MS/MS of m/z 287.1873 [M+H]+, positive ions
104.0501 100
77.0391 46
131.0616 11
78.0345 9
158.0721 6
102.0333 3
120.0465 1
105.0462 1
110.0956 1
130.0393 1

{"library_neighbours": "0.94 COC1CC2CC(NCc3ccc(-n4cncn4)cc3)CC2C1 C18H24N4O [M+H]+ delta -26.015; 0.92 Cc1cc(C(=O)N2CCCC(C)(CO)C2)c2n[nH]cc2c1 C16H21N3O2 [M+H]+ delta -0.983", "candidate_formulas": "C16H22N4O (+2.3 ppm), C14H27N2O2P (-3.5 ppm), C15H27ClN2O (-4.1 ppm); 11 CHNOPSFCl formulas within 10 ppm", "formula": "C16H22N4O", "fragments": "158.0721 C9H8N3+, 104.0501 C7H6N+, 77.0391 C6H5+", "diagnostic_ions": "77.0391 = phenyl", "smiles": "OCC1CCCCN(Cc2ccc(-n3cncn3)cc2)C1", "instrument": "Bruker timsTOF Pro 2", "collision_energy": "60 eV", "ccs": "238.0"}
